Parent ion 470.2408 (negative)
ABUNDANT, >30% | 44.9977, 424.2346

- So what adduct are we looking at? [M+HCOO]-
- Which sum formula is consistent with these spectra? C23H31N5O3
- Write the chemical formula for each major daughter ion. 424.2346 C23H30N5O3-
- What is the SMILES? CCCNc1cc(N2CCC(CCC(=O)Nc3ccc4c(c3)OCCO4)CC2)ncn1
- Putative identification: N-(2,3-dihydro-1,4-benzodioxin-6-yl)-3-{1-[6-(propylamino)pyrimidin-4-yl]piperidin-4-yl}propanamide
- Which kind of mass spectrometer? Orbitrap ID-X
- Energy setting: NCE 15
